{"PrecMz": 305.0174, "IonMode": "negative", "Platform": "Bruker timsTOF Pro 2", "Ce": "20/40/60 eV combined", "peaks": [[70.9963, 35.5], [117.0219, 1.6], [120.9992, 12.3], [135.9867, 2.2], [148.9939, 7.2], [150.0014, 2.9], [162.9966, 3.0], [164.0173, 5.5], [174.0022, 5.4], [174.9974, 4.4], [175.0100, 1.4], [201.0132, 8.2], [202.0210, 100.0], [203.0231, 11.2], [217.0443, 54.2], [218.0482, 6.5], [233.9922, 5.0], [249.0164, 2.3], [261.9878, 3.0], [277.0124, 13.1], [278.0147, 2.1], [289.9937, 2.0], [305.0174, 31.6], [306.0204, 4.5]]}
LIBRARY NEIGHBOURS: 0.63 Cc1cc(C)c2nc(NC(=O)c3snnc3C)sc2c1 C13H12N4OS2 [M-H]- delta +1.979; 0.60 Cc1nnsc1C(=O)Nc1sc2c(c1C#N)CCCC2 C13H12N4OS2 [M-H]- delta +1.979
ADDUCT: [M-H]-
CANDIDATE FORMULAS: C12H10N4O2S2 (+0.5 ppm), C8H10ClF3N2O5 (+5.4 ppm), C14H11ClN2O2S (+5.6 ppm), C7H16FN2O4PS2 (-8.6 ppm); 84 CHNOPSFCl formulas within 10 ppm
FORMULA: C12H10N4O2S2
FRAGMENTS: 174.9974 C8H3N2OS-; 164.0173 C8H6NOS-; 120.9992 C6H3NS-
RDBE: 10
SMILES: COc1ccc2nc(NC(=O)c3snnc3C)sc2c1
NAME: N-(6-methoxy-1,3-benzothiazol-2-yl)-4-methyl-1,2,3-thiadiazole-5-carboxamide
